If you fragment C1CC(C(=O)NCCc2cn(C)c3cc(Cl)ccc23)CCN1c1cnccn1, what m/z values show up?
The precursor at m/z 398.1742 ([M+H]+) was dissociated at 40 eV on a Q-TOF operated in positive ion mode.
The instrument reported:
[peak 192.0579 100; peak 190.0981 90; peak 172.0875 14; peak 162.1031 86; peak 160.0882 3; peak 157.0892 21; peak 146.0729 4; peak 134.0718 15; peak 108.0564 86; peak 96.0565 3]
Collision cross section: 182.4
